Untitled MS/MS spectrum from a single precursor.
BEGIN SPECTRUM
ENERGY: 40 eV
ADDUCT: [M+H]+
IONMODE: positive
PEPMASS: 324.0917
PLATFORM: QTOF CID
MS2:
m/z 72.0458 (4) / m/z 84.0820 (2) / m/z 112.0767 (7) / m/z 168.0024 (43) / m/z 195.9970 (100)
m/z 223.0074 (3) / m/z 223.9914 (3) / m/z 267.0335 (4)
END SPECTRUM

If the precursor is [M+H]+, then M = 324.0917 - 1.0073 = 323.0844 Da.
formula_candidates=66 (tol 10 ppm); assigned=C15H15ClFN3O2; error=+2.3 ppm; rdbe=9
With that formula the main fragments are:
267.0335 C12H9ClFN2O2+, loss of C3H7N
223.9914 C10H4ClFNO2+, loss of C5H12N2
195.9970 C9H4ClFNO+, loss of C6H12N2O
168.0024 C8H4ClFN+, loss of C7H12N2O2
112.0767 C6H10NO+, loss of C9H6ClFN2O
72.0458 C3H6NO+, loss of C12H10ClFN2O
Fragment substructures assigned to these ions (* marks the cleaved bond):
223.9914 *C(=O)c1cc(-c2cccc(Cl)c2F)no1
195.9970 *c1cc(-c2cccc(Cl)c2F)no1
Taken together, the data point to C(=O)(c1cc(-c2cccc(Cl)c2F)no1)N1CCNCC1C (C15H15ClFN3O2).
